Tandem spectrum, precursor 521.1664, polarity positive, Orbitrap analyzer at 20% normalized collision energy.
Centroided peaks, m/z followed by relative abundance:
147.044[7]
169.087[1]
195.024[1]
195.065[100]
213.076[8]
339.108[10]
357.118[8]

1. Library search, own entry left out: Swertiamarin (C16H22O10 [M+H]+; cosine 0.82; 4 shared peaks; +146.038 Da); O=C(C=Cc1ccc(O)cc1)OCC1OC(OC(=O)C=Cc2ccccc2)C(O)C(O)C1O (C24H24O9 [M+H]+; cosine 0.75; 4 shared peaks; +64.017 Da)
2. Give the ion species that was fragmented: [M+H]+
3. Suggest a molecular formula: C25H28O12
4. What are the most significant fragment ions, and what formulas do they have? 357.118 C16H21O9+, 339.108 C16H19O8+, 195.065 C10H11O4+
5. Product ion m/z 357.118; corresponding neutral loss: C9H8O3
6. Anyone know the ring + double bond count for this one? 12
7. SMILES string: COc1cc(C(=O)OCC2OC(Oc3ccccc3C=CC(=O)O)C(O)C(O)C2O)cc(OC)c1OC
